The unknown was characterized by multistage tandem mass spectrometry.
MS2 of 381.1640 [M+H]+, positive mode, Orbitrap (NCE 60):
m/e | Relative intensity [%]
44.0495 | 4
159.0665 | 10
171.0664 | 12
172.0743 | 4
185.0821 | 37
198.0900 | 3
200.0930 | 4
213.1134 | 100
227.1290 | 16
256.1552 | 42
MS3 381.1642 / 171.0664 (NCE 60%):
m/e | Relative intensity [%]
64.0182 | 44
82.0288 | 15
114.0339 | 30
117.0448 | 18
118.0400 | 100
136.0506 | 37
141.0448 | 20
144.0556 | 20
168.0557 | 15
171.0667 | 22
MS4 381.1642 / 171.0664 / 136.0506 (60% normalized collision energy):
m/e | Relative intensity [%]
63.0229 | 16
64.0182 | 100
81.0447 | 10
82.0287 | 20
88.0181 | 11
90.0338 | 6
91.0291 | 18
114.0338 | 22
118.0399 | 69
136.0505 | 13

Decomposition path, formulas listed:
C17H20F3N6O+, minus C8H13F3N2O gives C9H7N4+
- Provide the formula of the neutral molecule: C17H19F3N6O
- Proposed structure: CCC1CN(C(=O)NCC(F)(F)F)CC1c1cnc2cnc3[nH]ccc3n12
- Substance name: Upadacitinib
